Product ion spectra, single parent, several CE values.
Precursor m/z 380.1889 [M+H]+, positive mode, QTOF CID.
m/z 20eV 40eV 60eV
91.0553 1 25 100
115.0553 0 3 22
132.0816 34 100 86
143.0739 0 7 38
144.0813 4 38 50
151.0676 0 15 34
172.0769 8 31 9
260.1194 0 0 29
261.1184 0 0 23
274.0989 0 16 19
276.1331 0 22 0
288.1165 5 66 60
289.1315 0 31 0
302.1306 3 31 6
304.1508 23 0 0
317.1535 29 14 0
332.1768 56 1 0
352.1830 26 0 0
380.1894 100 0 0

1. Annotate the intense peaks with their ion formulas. 317.1535 C20H19N3O+; 302.1306 C19H16N3O+; 274.0989 C17H12N3O+; 261.1184 C13H14FN4O+; 172.0769 C11H10NO+; 151.0676 C8H8FN2+
2. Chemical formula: C21H22FN5O
3. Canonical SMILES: Cc1c(C(=O)N2CCCN(C)c3ccc(F)cc32)nnn1-c1ccc(C)cc1
